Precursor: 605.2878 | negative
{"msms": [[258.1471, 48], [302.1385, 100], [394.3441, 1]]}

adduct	[2M-H]-
neutral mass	303.1471
formula	C17H21NO4
rdbe	8
smiles	O=C(C1CCOC1)N1CCC(C(=O)O)(c2ccccc2)CC1
name	1-(oxolane-3-carbonyl)-4-phenylpiperidine-4-carboxylic acid
instrument	Bruker timsTOF Pro 2
collision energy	20 eV
ccs	263.8
